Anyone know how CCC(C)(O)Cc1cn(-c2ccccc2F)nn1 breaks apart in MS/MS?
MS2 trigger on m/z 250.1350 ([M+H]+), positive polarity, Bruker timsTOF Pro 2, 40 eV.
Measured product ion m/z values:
77.0394|33%
79.0535|17% <C6H7+>
95.0300|58% <C6H4F+>
109.0452|16% <C7H6F+>
122.0407|55%
124.0563|28%
128.0499|16%
133.0451|16%
135.0485|55%
136.0562|100%
148.0562|52%
161.0643|22%
162.0718|14%
174.0719|85%
178.0782|49% <C9H9FN3+>
188.0874|56%
CCS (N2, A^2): 154.2
